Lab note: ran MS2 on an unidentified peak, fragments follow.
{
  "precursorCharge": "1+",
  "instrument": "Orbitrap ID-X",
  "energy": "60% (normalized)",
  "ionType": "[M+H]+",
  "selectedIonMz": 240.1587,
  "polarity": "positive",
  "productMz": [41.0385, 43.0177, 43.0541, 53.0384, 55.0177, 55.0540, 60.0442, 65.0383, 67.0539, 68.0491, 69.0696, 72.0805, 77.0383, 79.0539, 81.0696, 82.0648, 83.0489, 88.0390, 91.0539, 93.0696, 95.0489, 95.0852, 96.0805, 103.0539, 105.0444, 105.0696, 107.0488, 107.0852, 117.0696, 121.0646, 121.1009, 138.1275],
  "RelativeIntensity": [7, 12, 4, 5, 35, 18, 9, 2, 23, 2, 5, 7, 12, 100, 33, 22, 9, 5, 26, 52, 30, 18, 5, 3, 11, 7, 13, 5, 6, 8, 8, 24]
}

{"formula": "C13H21NO3", "smiles": "CCCC=CC=CCC(CC(=O)O)NC(C)=O", "name": "(5E,7E)-3-acetamidoundeca-5,7-dienoic acid"}
